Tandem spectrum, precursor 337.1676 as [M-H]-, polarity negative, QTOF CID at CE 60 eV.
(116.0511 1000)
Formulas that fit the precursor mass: C13H28Cl2N6 (-1.1 ppm), C19H22N4O2 (+1.8 ppm), C14H22F4N4O (+5.6 ppm), C12H19FN10O (+6.3 ppm); 38 CHNOPSFCl formulas within 10 ppm
Elemental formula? C19H22N4O2
What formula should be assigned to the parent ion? C19H21N4O2-
Putative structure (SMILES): Cc1cc(C#N)ccc1C(=O)NCC1CCCOC1c1ccnn1C
Can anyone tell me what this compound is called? 4-cyano-2-methyl-N-{[(2R,3S)-2-(1-methyl-1H-pyrazol-5-yl)oxan-3-yl]methyl}benzamide
